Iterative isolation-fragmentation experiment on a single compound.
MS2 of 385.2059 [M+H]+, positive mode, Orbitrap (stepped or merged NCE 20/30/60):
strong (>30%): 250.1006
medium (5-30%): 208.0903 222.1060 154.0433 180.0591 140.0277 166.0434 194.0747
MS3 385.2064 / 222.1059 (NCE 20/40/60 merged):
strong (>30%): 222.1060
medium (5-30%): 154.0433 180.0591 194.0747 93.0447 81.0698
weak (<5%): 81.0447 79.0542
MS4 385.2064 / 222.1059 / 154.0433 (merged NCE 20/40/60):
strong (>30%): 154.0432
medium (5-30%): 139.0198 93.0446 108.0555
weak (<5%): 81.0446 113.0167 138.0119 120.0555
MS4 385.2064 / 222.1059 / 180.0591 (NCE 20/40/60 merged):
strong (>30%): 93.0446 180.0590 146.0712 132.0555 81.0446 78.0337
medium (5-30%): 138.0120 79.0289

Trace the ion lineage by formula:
C21H29N4OS+, minus C10H13NO gives C11H16N3S+, minus C5H8 gives C6H8N3S+
C21H29N4OS+, minus C10H13NO gives C11H16N3S+, minus C3H6 gives C8H10N3S+
Question: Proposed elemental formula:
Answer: C21H28N4OS
Question: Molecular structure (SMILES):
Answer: CCc1cccc(C)c1NC(=O)CSc1nccnc1N1CCCC(C)C1
Question: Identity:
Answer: N-(2-ethyl-6-methylphenyl)-2-((3-(3-methylpiperidin-1-yl)pyrazin-2-yl)thio)acetamide
